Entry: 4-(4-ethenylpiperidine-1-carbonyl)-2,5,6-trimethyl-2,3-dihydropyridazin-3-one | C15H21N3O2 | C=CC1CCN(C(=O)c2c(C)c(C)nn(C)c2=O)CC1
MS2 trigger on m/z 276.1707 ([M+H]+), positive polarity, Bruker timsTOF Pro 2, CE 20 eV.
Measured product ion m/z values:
136.040  4, 165.066  100, 182.093  7, 183.077  3, 194.093  26, 276.171  61
Collision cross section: 162.8
